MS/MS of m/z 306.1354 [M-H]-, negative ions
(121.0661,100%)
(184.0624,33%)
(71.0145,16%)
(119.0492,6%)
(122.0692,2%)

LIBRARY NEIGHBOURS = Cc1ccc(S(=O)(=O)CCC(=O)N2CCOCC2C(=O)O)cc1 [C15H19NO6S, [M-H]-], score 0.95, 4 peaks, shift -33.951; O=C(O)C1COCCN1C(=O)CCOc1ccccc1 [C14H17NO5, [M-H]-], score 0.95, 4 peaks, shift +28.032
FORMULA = C16H21NO5
SMILES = Cc1ccc(OCCC(=O)N2CCOCC2C(=O)O)cc1C
INSTRUMENT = Bruker timsTOF Pro 2
COLLISION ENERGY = stepped 20/40/60 eV
CCS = 173.3
